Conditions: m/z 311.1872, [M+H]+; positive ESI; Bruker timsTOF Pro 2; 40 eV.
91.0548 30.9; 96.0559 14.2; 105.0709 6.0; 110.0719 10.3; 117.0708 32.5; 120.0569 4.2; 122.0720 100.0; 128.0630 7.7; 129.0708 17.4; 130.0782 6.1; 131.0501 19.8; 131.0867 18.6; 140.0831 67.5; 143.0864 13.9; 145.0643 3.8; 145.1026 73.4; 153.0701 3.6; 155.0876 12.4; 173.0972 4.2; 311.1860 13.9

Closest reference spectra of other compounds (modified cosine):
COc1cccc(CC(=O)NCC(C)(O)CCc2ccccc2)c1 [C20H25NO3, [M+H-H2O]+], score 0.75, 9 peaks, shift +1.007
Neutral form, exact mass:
310.1794
Formula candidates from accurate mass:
C10H24ClFN8 (+0.9 ppm), C18H22N4O (+1.8 ppm), C15H23FN4O2 (-1.9 ppm), C10H26N6O3S (+3.9 ppm), C14H28ClFN2O2 (-7.8 ppm); 24 CHNOPSFCl formulas within 10 ppm
Suggest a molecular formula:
C18H22N4O
Key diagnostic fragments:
91.0548 = benzyl/tropylium
Structure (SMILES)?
O=C(NC1CCc2ncnn2C1)C1(CCc2ccccc2)CC1
